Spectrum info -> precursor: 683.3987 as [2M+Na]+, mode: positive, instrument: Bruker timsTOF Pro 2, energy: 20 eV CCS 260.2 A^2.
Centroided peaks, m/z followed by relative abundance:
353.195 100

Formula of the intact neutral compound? C18H26N4O2. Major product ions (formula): 353.195 C18H26N4NaO2+. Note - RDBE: 8.
